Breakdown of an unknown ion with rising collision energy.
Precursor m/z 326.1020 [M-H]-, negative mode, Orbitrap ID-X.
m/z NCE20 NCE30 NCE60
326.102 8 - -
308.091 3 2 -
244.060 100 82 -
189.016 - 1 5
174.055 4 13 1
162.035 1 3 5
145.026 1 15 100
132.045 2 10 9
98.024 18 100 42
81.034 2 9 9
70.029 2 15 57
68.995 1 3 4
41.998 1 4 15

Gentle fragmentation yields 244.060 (C11H9F3NO2-) as the main ion, while stronger fragmentation makes 145.026 (C7H4F3-) the main ion.
- What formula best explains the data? C16H16F3NO3
- Structure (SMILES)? CC(O)(CNC(=O)c1ccccc1C(F)(F)F)Cc1ccco1
